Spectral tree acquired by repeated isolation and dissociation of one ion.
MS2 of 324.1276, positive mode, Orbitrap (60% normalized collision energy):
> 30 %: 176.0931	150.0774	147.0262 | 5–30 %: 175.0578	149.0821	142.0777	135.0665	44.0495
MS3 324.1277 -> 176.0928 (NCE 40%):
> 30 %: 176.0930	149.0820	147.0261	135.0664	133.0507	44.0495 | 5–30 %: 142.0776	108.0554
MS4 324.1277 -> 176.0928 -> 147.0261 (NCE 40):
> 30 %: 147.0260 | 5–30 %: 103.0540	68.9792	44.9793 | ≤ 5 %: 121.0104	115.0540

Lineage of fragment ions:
C17H18N5S+ -(C9H8S)-> C8H10N5+
adduct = [M+H]+
formula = C17H17N5S
smiles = CC(Cc1csc2ccccc12)Nc1ncnc2c1ncn2C
